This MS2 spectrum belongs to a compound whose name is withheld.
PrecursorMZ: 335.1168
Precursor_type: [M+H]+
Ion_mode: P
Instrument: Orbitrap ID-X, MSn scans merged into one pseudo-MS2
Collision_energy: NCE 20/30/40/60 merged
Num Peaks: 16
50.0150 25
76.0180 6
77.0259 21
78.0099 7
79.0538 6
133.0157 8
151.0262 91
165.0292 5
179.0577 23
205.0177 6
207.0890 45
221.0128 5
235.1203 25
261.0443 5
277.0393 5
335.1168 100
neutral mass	334.1100
fragments	277.0393 C11H9N4O3S+, 261.0443 C11H9N4O2S+
formula	C15H18N4O3S
groups	benzene ring
smiles	CCOc1cc(-c2nn3cnnc3s2)cc(OCC)c1OCC
